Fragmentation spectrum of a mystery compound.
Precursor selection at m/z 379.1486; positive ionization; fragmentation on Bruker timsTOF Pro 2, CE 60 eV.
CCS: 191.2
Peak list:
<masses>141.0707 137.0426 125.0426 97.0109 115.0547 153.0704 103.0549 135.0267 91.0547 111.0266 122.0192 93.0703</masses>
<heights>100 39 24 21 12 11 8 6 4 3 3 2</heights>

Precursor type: [M+H]+. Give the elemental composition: C22H22N2O2S. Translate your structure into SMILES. CC1c2ccsc2CCN1C(=O)CNC(=O)Cc1cccc2ccccc12. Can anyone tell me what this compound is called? N-(2-{4-methyl-4H,5H,6H,7H-thieno[3,2-c]pyridin-5-yl}-2-oxoethyl)-2-(naphthalen-1-yl)acetamide.
